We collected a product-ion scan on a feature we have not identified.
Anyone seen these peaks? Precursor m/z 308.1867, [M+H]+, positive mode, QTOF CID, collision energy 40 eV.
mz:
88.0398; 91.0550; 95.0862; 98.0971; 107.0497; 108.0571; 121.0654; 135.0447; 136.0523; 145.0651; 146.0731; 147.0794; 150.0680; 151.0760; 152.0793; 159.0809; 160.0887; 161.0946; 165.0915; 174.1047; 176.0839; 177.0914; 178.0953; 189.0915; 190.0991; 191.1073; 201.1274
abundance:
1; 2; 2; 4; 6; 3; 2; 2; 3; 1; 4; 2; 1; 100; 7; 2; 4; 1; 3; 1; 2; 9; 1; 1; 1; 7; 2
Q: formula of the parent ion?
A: C17H26NO4+
Q: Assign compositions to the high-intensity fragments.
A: 191.1073 C12H15O2+; 177.0914 C11H13O2+; 160.0887 C11H12O+; 151.0760 C9H11O2+; 146.0731 C10H10O+; 108.0571 C7H8O+; 107.0497 C7H7O+; 98.0971 C6H12N+
Q: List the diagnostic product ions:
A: 107.0497 = hydroxybenzyl, 91.0550 = benzyl/tropylium
Q: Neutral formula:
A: C17H25NO4
Q: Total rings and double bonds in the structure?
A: 6
Q: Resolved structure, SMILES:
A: COc1ccc(CCC2CCCCN2CC(=O)O)cc1OC
